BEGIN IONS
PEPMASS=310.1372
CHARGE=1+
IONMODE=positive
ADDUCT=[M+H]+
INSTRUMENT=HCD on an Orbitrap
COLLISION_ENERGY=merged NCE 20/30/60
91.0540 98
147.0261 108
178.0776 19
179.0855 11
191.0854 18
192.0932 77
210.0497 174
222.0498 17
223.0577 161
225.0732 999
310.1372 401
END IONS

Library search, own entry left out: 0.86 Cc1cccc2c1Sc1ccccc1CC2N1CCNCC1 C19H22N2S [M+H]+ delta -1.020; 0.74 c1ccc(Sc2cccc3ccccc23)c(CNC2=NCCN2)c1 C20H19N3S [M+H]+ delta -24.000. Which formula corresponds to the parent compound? C18H19N3S. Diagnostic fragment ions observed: 91.0540 = benzyl/tropylium. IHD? 11. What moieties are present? guanidine; thioether; benzene ring. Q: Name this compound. N-(6,11-dihydrodibenzo[b,e]thiepin-11-ylmethyl)-N-(4,5-dihydro-1H-imidazol-2-yl)amine. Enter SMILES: c1ccc2c(c1)CSc1ccccc1C2CNC1=NCCN1.
